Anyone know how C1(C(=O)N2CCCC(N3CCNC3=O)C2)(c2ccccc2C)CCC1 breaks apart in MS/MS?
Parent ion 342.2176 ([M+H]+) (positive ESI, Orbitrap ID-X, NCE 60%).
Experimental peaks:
HIGH:
117.070 [C9H9+] 145.101 [C11H13+]
MID:
84.080 [C5H10N+] 91.054 [C7H7+] 105.070 [C8H9+] 115.054 [C9H7+] 130.077 [C10H10+] 170.129 [C8H16N3O+]
LOW:
143.086
